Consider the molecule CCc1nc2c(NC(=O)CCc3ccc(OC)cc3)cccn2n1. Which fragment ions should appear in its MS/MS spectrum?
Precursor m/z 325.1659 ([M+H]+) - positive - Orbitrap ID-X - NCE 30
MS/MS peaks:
121.0646 = 100% "C8H9O+"
135.0803 = 3% "C9H11O+"
145.0646 = 59% "C10H9O+"
163.0977 = 62% "C8H11N4+"
307.1551 = 54% "C18H19N4O+"
325.1656 = 36% "C18H21N4O2+"
